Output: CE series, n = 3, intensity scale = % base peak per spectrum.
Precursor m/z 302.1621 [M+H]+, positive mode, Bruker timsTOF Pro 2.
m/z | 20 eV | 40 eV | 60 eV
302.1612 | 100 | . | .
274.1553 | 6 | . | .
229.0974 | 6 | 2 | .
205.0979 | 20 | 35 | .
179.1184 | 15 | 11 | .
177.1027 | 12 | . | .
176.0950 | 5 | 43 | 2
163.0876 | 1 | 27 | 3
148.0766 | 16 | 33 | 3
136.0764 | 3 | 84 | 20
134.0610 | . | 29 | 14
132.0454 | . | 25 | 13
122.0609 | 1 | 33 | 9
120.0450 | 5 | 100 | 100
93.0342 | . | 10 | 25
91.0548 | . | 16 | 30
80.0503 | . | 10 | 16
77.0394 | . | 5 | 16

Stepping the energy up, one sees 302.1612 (C15H20N5O2+) lose its lead to 120.0450 (C7H6NO+).
- Proposed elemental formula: C15H19N5O2
- What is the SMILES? c1ccc(O)c(N2CCN(C(=O)c3cnnn3CC)CC2)c1
